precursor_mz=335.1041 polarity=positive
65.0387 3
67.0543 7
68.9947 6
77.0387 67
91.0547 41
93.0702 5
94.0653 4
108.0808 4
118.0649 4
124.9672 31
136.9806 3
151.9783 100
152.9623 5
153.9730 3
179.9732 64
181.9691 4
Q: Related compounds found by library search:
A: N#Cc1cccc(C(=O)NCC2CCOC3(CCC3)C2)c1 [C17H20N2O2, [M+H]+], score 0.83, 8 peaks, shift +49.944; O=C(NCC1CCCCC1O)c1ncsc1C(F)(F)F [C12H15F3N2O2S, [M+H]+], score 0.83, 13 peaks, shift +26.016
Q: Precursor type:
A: [M+H]+
Q: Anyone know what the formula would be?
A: C14H17F3N2O2S
Q: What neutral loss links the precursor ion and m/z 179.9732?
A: C9H17NO
Q: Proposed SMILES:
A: CCOC1CC(NC(=O)c2ncsc2C(F)(F)F)C12CCC2
Q: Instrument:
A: Bruker timsTOF Pro 2
Q: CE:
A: 60 eV
Q: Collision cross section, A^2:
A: 168.2
